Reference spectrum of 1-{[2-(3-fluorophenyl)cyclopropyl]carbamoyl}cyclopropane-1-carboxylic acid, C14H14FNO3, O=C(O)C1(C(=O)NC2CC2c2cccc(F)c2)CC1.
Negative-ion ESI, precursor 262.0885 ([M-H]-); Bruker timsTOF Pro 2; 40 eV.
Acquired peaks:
M/Z = 75.024 84.046 95.030 101.040 109.046 121.045 148.057 150.072 191.087
norm. int. = 57 1000 289 170 69 84 168 127 26
CCS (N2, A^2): 166.4
